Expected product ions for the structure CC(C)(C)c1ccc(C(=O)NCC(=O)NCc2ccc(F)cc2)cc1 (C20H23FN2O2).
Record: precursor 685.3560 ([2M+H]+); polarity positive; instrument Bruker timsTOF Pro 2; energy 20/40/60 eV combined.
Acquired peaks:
<pre>
109.0447: 13% = C7H6F+
161.0970: 100%
190.1224: 5% = C12H16NO+
218.1178: 87% = C13H16NO2+
343.1815: 78% = C20H24FN2O2+
</pre>
CCS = 265.8
